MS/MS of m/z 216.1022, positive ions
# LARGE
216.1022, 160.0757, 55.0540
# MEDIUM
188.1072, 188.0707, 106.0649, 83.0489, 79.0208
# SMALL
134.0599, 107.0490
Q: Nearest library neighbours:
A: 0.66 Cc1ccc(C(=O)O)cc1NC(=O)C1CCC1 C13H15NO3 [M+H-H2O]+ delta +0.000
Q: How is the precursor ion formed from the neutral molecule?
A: [M+H-H2O]+
Q: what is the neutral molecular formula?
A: C13H15NO3
Q: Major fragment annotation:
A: 188.1072 C12H14NO+; 188.0707 C11H10NO2+; 160.0757 C10H10NO+; 106.0649 C7H8N+; 55.0540 C4H7+
Q: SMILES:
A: Cc1ccc(NC(=O)C2CCC2)cc1C(=O)O
Q: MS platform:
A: Orbitrap ID-X
Q: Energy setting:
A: NCE 30%
